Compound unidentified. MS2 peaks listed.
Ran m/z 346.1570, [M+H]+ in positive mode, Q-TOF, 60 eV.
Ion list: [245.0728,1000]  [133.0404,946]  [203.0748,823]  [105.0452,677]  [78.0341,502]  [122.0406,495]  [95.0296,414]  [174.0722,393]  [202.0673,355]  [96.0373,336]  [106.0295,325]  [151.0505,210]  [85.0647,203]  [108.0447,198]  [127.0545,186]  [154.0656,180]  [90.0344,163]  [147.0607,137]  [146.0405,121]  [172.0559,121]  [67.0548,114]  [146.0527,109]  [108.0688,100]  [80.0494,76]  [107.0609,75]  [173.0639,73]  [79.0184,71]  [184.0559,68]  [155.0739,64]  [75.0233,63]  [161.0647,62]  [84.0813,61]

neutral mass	345.1489
precursor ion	C18H21FN3O3+
fragments	245.0728 C13H10FN2O2+; 203.0748 C12H10FNO+; 105.0452 C6H5N2+
formula	C18H20FN3O3
rdbe	10
groups	urea; benzene ring; pyridine; aryl fluoride
smiles	c1cc(F)ccc1Oc1ccc(CNC(=O)NCC2CCCO2)cn1
